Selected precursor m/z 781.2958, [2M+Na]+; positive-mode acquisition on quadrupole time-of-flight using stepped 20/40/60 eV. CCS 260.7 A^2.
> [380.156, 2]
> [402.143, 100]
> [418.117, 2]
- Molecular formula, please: C21H21N3O4
